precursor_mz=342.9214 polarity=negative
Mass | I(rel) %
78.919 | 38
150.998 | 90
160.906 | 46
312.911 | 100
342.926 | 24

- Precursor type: [M-H]-
- Which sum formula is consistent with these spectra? C11H9BrN2O2S2
- Annotate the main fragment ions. 312.911 C10H6BrN2OS2-; 160.906 C4H2BrS-; 150.998 C6H3N2OS-
- Substructure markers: 78.919 = bromide
- Contained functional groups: amide; thiophene; thiazole; aryl bromide
- SMILES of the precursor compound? O=C(Nc1nc2c(s1)COCC2)c1sccc1Br
- Instrument: Bruker timsTOF Pro 2
- Which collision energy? stepped 20/40/60 eV
- Collision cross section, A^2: 167.9
